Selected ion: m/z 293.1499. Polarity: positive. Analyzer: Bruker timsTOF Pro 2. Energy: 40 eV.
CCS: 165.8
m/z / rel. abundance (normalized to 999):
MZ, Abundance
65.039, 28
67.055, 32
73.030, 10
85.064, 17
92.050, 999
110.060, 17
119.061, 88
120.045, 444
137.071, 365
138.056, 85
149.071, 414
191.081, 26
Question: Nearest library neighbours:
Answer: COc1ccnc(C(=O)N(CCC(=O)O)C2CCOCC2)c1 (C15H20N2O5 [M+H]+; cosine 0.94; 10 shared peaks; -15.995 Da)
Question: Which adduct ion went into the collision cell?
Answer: [M+H]+
Question: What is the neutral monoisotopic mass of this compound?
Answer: 292.1423
Question: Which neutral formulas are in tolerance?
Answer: C15H26ClFS (-0.5 ppm), C15H20N2O4 (+1.1 ppm), C18H19F3 (-4.3 ppm), C13H25O5P (-4.6 ppm), C16H21FN2S (+5.7 ppm); 23 CHNOPSFCl formulas within 10 ppm
Question: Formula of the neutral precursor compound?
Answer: C15H20N2O4
Question: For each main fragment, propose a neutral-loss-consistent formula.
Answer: 149.071 C8H9N2O+; 120.045 C7H6NO+; 92.050 C6H6N+
Question: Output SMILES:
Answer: Cc1cccc(C(=O)N(CCC(=O)O)C2CCOCC2)n1
